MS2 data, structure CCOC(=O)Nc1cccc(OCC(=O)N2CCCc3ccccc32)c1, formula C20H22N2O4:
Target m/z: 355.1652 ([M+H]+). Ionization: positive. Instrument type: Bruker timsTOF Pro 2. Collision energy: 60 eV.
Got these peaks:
91.055 26
104.050 18
118.066 100
130.066 15
131.073 19
132.081 36
146.097 39
174.092 39
